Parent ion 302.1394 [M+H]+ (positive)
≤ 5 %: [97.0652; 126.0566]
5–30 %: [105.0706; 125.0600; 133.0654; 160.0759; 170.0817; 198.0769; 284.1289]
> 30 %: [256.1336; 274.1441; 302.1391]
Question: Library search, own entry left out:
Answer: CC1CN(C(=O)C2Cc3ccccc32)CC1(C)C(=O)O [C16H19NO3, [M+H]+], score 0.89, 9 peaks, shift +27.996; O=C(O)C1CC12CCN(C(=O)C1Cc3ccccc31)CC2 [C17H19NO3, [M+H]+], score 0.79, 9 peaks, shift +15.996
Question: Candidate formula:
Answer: C17H19NO4
Question: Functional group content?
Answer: carboxylic acid, amide, benzene ring, pyrrolidine
Question: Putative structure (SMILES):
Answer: O=C(C1Cc2ccccc21)N1CC2COCCC2(C(=O)O)C1
Question: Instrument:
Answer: Bruker timsTOF Pro 2
Question: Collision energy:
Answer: 20 eV
Question: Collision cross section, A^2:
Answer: 170.2
